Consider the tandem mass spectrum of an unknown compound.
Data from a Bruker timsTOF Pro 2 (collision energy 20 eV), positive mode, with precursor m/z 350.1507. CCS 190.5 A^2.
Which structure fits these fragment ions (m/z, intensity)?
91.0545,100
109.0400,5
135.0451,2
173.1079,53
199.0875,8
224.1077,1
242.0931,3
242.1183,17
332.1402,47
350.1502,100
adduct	[M+H]+
formula	C20H19N3O3
name	3-{[(1-benzyl-5-methyl-1H-pyrazol-4-yl)formamido]methyl}benzoic acid
smiles	Cc1c(C(=O)NCc2cccc(C(=O)O)c2)cnn1Cc1ccccc1
